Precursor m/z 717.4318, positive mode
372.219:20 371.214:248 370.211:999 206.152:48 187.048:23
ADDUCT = [2M+Na]+
NEUTRAL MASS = 347.2209
FORMULA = C19H29N3O3
SMILES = COc1ncc(C)cc1NC(=O)N1CCC(OCC2CCCC2)CC1
NAME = 4-(cyclopentylmethoxy)-N-(2-methoxy-5-methylpyridin-3-yl)piperidine-1-carboxamide
INSTRUMENT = Bruker timsTOF Pro 2
COLLISION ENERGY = 60 eV
CCS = 280.5
